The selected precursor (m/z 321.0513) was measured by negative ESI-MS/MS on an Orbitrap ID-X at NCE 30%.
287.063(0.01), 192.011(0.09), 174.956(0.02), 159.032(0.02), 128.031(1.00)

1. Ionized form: [M-H]-
2. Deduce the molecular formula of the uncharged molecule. C15H12F2N2O2S
3. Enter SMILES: Fc1cc(F)cc(NC(=S)NCc2ccc3c(c2)OCO3)c1
4. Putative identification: N-(1,3-benzodioxol-5-ylmethyl)-N'-(3,5-difluorophenyl)thiourea
